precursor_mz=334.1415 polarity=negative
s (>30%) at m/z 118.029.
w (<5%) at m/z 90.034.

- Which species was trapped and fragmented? [M+HCOO]-
- Elemental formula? C15H19N3O3
- Assigned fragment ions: 118.029 C7H4NO-
- Inferred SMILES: CC1OCCN(CCOc2cccc(C#N)c2)C1C(N)=O
- What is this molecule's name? (2R,3S)-4-[2-(3-cyanophenoxy)ethyl]-2-methylmorpholine-3-carboxamide
- Instrument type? Bruker timsTOF Pro 2
- Collision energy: 20/40/60 eV combined
- CCS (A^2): 179.8
